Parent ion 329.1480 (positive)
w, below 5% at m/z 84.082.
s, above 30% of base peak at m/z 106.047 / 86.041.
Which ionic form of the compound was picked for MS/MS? [M+H]+
Formula: C16H19F3N2O2
Annotate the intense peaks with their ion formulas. 106.047 C4H6F2N+, 86.041 C4H5FN+
Output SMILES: O=C(C1CC(F)(F)CN1)N1CCC(Oc2cccc(F)c2)CC1
Any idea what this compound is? 1-(4,4-difluoropyrrolidine-2-carbonyl)-4-(3-fluorophenoxy)piperidine
Which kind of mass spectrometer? Bruker timsTOF Pro 2
Which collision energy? 60 eV
CCS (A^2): 179.3
